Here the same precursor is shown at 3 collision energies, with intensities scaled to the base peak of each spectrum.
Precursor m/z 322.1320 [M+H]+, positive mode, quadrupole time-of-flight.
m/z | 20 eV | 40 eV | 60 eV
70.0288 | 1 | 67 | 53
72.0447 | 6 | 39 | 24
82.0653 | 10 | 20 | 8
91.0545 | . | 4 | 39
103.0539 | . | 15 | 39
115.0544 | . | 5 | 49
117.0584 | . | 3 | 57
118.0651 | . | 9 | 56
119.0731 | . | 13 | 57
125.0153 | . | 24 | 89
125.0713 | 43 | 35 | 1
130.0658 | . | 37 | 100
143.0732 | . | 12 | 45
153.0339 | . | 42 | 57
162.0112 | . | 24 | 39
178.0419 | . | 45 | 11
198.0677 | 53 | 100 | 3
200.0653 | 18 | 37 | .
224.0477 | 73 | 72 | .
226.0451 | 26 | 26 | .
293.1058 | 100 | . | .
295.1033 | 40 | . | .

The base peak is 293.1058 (C15H18ClN2O2+) when the collision energy is low and 130.0658 (C9H8N+) when it is high.
formula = C16H20ClN3O2
smiles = C1C(c2ccc(Cl)cc2)OCCN1C(=O)NC1C2CNCC21
